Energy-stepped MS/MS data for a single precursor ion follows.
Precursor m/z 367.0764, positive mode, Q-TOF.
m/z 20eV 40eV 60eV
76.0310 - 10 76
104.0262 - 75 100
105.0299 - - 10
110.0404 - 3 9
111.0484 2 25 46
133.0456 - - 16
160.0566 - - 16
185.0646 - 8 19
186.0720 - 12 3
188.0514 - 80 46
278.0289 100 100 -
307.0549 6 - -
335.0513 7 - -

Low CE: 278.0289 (C13H9FNO3S+) most intense. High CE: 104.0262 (C7H4O+) most intense.
Which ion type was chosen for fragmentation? [M+H]+. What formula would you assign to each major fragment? 278.0289 C13H9FNO3S+, 104.0262 C7H4O+, 76.0310 C6H4+. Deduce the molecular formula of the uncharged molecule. C16H15FN2O5S. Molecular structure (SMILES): COC(=O)CNC(=O)c1cccc(S(=O)(=O)Nc2ccc(F)cc2)c1.
